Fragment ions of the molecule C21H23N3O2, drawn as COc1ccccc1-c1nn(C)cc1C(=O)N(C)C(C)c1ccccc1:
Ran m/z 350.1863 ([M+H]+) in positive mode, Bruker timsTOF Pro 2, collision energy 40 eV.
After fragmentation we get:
105.0699, 0.48 = C8H9+; 146.0608, 0.05 = C9H8NO+; 174.0793, 0.15 = C10H10N2O+; 187.0871, 0.26 = C11H11N2O+; 189.1029, 0.22 = C11H13N2O+; 200.0586, 0.46 = C11H8N2O2+; 215.0820, 1.00 = C12H11N2O2+; 228.1142, 0.04 = C13H14N3O+
Ion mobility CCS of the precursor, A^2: 185.2
